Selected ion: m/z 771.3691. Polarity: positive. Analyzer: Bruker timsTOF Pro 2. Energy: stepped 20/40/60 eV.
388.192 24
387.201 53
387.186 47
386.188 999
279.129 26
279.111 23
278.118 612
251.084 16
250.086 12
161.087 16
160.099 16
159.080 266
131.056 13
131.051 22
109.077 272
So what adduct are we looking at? [2M+H]+
Calc. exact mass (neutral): 385.1790
Provide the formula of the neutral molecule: C24H23N3O2
Peak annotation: 386.188 C24H24N3O2+; 278.118 C18H16NO2+; 109.077 C6H9N2+
Propose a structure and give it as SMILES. O=C(Nc1ccccc1C(=O)NCc1cccnc1)c1ccc(C2CCC2)cc1
Name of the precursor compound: 4-cyclobutyl-N-(2-{[(pyridin-3-yl)methyl]carbamoyl}phenyl)benzamide
